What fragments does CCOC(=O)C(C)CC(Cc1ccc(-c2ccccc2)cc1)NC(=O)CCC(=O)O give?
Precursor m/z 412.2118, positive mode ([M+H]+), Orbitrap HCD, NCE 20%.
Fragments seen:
[193.101, 0.03 "C15H13+" / 221.132, 0.04 "C17H17+" / 249.127, 0.04 "C18H17O+" / 266.154, 1.00 "C18H20NO+" / 295.169, 0.02 "C20H23O2+" / 320.165, 0.03 "C21H22NO2+" / 330.149, 0.02 "C22H20NO2+" / 348.159, 0.10 "C22H22NO3+"]
